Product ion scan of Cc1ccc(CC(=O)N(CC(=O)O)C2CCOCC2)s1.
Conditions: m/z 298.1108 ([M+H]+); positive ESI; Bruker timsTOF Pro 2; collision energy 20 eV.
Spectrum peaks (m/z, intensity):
76.039 7
85.064 4
88.039 10
111.027 45
113.022 3
114.092 6
139.021 4
152.053 2
160.097 100
180.049 2
214.053 11
226.054 4
298.112 7
Collision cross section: 168.3
